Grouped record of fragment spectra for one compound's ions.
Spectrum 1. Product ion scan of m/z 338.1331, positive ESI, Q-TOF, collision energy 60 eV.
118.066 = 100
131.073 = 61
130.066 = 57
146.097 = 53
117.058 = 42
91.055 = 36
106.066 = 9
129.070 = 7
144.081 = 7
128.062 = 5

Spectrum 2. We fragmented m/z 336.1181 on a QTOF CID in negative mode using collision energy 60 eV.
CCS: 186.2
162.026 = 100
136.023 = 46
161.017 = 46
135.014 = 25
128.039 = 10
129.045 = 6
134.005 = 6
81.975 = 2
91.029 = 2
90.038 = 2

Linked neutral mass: 337.1258 from 338.1331 as [M+H]+; 337.1254 from 336.1181 as [M-H]-
Q: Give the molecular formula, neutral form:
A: C19H19N3OS
Q: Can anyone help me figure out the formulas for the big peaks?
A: from the [M-H]- precursor, 162.026 C8H6N2S-; 161.017 C8H5N2S-; 136.023 C7H6NS-; 135.014 C7H5NS-; 128.039 C8H4N2-
Q: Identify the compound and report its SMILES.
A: CC1Cc2ccccc2N1CC(=O)Nc1sc2c(c1C#N)CCC2
